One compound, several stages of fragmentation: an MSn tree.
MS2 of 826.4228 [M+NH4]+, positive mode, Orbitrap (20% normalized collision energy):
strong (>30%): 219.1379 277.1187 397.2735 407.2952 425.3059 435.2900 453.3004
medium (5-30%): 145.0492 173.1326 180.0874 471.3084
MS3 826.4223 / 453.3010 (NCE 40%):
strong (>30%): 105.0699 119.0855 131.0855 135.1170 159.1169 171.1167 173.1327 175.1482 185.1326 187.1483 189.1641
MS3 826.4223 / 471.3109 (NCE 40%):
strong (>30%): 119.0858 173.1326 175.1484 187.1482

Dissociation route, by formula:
C41H64NO16+, minus C12H23NO12 gives C29H41O4+
C41H64NO16+, minus C12H21NO11 gives C29H43O5+
Give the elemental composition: C41H60O16. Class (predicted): Steroidal glycosides. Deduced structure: C1(OC(=O)C23CCC(=C)CC2C2=CCC4C5(C)CC(O)C(OC6OC(C(=O)O)C(O)C(O)C6O)C(C)(C=O)C5CCC4(C)C2(C)CC3)OC(CO)C(O)C(O)C1O.
